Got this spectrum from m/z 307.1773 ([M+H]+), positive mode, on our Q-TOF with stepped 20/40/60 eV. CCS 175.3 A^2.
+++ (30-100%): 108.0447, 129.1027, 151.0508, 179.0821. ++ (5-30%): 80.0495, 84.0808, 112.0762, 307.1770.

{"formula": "C15H22N4O3", "fragments": "179.0821 C9H11N2O2+, 151.0508 C7H7N2O2+, 129.1027 C6H13N2O+, 108.0447 C6H6NO+, 84.0808 C5H10N+", "smiles": "CCOc1ccc(NC(=O)N2CCC(C)(C(N)=O)C2)nc1C"}
